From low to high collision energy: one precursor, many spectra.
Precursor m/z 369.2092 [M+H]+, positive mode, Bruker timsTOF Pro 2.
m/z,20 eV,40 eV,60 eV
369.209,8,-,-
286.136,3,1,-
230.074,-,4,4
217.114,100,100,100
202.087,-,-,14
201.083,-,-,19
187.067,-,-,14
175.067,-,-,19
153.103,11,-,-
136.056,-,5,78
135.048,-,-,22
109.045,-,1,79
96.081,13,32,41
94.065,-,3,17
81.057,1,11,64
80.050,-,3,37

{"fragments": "217.114 C13H14FN2+; 201.083 C12H10FN2+; 187.067 C11H8FN2+; 175.067 C10H8FN2+; 153.103 C8H13N2O+; 109.045 C7H6F+; 96.081 C6H10N+; 94.065 C6H8N+", "formula": "C21H25FN4O", "smiles": "c1(F)ccc(-n2ccnc2C2N(C(=O)CN(C)CCC#C)CC2(C)C)cc1"}
